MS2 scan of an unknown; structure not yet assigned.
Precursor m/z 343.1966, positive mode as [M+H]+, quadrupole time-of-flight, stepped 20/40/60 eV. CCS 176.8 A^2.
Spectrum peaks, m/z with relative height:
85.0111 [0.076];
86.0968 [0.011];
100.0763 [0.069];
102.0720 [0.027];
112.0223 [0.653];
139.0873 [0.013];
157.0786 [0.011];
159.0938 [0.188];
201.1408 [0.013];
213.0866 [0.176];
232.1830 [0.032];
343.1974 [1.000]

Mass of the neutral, [M+H]+ basis: 343.1966 - 1.0073 = 342.1893 Da
Of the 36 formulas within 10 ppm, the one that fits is C16H27FN4OS (+1.1 ppm, RDBE 5).
Breaking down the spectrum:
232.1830 C11H23FN3O+, loss of C5H5NS
213.0866 C10H14FN2S+, loss of C6H14N2O
159.0938 C7H12FN2O+, loss of C9H16N2S
100.0763 C5H10NO+, loss of C11H18FN3S
Fragment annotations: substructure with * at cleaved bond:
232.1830 *N1CC(F)CC1CN(C)C(=O)N(C)C(C)C
213.0866 *CC1CC(F)CN1Cc1scnc1C
159.0938 *C(=O)N(C)CC1CC(F)CN1*
100.0763 *C(=O)N(C)C(C)C
Final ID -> Cc1ncsc1CN1CC(F)CC1CN(C)C(=O)N(C)C(C)C | C16H27FN4OS
